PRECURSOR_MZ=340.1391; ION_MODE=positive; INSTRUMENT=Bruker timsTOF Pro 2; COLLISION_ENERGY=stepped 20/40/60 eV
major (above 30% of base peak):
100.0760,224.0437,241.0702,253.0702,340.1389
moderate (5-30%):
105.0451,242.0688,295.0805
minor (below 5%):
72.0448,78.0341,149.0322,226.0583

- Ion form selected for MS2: [M+H]+
- Formula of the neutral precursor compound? C15H16F3N5O
- Exam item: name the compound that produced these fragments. N,N-dimethyl-3-{[2-(pyridin-3-yl)-6-(trifluoromethyl)pyrimidin-4-yl]amino}propanamide
- Proposed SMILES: CN(C)C(=O)CCNc1cc(C(F)(F)F)nc(-c2cccnc2)n1
